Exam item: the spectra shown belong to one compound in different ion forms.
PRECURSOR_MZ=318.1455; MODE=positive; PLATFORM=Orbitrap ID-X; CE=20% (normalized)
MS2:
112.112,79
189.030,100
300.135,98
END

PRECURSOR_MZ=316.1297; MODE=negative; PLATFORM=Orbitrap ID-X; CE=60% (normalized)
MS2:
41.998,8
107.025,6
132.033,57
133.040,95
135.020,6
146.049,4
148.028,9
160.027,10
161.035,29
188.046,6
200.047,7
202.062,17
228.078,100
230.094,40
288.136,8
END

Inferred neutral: 317.1382 from 318.1455 as [M+H]+, 317.1370 from 316.1297 as [M-H]-
{"formula": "C16H19N3O4", "fragments": "from the [M-H]- precursor, 230.094 C12H12N3O2-, 228.078 C12H10N3O2-, 161.035 C8H5N2O2-, 133.040 C7H5N2O-, 132.033 C7H4N2O-", "smiles": "CC(C)(O)C1CCCN1C(=O)c1ccc2[nH]c(=O)c(=O)[nH]c2c1"}
